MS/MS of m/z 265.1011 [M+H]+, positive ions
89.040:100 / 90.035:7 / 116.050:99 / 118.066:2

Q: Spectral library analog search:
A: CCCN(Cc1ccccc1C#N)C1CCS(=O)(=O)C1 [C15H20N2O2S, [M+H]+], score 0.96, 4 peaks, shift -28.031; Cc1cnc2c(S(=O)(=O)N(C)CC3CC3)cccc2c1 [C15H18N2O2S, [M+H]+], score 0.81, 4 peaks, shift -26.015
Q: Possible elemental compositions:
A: C13H13F5 (+0.3 ppm), C13H16N2O2S (+2.2 ppm), C11H21O3PS (-4.1 ppm), C9H16N2O7 (-7.3 ppm); 24 CHNOPSFCl formulas within 10 ppm
Q: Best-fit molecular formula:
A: C13H16N2O2S
Q: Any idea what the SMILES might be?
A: c1ccc(CN2CCCS(=O)(=O)CC2)c(C#N)c1
Q: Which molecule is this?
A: 2-[(1,1-dioxo-1lambda6,4-thiazepan-4-yl)methyl]benzonitrile
Q: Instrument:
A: Bruker timsTOF Pro 2
Q: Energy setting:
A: 60 eV
Q: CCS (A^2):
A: 156.5
